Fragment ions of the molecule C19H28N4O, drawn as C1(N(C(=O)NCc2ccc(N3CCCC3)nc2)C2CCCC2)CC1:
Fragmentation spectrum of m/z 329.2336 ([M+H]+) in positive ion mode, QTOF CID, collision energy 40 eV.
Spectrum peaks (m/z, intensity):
**TALL** 204.114 [C11H14N3O+]
**MEDIUM** 162.067 [C8H8N3O+], 202.098 [C11H12N3O+]
